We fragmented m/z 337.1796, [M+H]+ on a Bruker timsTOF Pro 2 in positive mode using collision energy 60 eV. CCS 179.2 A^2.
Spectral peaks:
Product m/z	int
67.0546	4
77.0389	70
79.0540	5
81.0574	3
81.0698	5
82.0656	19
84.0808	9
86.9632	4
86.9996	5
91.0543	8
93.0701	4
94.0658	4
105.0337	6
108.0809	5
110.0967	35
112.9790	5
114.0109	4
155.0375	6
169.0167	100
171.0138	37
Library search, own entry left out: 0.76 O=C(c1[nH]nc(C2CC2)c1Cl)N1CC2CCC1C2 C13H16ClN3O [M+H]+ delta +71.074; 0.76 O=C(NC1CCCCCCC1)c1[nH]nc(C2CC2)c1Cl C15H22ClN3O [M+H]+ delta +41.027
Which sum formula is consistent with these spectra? C17H25ClN4O
Which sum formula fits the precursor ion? C17H26ClN4O+
Annotated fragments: 169.0167 C7H6ClN2O+; 110.0967 C7H12N+; 108.0809 C7H10N+; 91.0543 C7H7+; 84.0808 C5H10N+; 82.0656 C5H8N+; 81.0698 C6H9+; 77.0389 C6H5+
Single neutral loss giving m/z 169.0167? C10H20N2
Deduced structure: CC(C)N1C2CCC1CN(C(=O)c1[nH]nc(C3CC3)c1Cl)CC2
